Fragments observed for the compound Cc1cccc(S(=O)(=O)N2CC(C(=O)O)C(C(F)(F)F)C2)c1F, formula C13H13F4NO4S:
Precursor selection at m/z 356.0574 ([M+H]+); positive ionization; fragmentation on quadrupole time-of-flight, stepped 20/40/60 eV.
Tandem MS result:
strong (>30%): 338.047 [C13H12F4NO3S+] 258.090 109.046 [C4H7F2O+]
medium (5-30%): 356.058 [C13H14F4NO4S+] 173.007 166.048 [C6H7F3NO+] 138.054 [C5H7F3N+] 125.040 83.029
weak (<5%): 340.045 310.053 [C12H12F4NO2S+] 137.021 [C5H4F3O+] 89.039
Ion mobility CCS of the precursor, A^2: 163.1
